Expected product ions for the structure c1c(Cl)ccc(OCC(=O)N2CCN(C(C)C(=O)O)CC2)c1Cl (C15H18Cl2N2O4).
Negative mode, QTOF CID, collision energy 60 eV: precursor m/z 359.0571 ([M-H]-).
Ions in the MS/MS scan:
124.979 31
157.099 5
160.956 100
Collision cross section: 194.8
